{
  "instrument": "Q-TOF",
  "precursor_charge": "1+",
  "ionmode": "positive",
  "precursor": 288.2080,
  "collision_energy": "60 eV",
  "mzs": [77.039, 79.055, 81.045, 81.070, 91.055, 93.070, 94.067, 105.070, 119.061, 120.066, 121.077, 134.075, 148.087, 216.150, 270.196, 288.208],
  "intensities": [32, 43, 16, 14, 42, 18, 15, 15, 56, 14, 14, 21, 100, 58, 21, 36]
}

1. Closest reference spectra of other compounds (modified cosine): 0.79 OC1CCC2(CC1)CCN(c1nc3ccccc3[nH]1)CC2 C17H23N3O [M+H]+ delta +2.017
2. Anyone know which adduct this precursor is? [M+H]+
3. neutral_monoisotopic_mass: 287.1998
4. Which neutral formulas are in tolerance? C17H25N3O (+3.3 ppm), C7H23F2N9O (+4.7 ppm), C12H25F4N3 (+7.9 ppm), C10H22FN9 (+8.7 ppm); 8 CHNOPSFCl formulas within 10 ppm
5. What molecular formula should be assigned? C17H25N3O
6. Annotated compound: 3-(2-cyclopropylpyrimidin-4-yl)-3-azaspiro[5.5]undecan-9-ol
7. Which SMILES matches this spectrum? OC1CCC2(CC1)CCN(c1ccnc(C3CC3)n1)CC2
